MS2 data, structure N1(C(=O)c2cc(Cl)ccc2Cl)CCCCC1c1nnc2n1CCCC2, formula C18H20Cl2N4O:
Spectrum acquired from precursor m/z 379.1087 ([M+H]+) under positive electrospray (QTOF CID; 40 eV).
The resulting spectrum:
124.0878; 468 (C6H10N3+) | 172.9562; 1000 (C7H3Cl2O+) | 256.0298; 105 (C12H12Cl2NO+) | 296.0359; 41 | 379.1106; 142 (C18H21Cl2N4O+)
Collision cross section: 187.1
